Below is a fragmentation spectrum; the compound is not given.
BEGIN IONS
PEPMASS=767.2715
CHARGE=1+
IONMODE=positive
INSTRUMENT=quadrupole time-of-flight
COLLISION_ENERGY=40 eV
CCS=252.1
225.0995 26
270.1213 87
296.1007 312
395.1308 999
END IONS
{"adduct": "[2M+Na]+", "formula": "C16H19F3N4O3", "smiles": "Cc1ccc(C(=O)NC2CC2)cc1NCC(=O)NC(=O)NCC(F)(F)F"}
